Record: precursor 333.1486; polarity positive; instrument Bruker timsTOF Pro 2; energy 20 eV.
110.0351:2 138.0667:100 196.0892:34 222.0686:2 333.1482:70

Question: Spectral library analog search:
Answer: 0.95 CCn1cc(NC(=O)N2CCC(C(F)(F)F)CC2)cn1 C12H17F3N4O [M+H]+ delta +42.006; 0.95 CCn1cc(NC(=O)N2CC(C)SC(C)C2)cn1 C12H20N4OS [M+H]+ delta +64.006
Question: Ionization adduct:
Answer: [M+H]+
Question: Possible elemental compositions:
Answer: C17H21ClN4O (+2.8 ppm), C16H25ClO5 (+6.8 ppm), C15H25O6P (+7.4 ppm); 58 CHNOPSFCl formulas within 10 ppm
Question: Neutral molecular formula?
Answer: C17H21ClN4O
Question: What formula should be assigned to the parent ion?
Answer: C17H22ClN4O+
Question: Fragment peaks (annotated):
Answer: 196.0892 C11H15ClN+; 138.0667 C6H8N3O+
Question: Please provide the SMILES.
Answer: c1(Cl)ccc(C2CCN(C(=O)Nc3cnn(CC)c3)CC2)cc1
